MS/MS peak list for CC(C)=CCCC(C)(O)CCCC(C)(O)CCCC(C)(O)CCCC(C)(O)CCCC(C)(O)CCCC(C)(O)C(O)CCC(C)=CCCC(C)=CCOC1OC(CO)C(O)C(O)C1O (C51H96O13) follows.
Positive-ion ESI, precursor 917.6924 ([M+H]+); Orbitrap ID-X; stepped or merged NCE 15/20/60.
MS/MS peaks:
629.5660 100
81.0696 71 C6H9+
95.0853 53
109.1009 52 C8H13+
127.1115 51 C8H15O+
107.0853 50 C8H11+
149.1324 45 C11H17+
93.0697 45
105.0696 39
163.1480 37
119.0852 37
123.1167 32 C9H15+
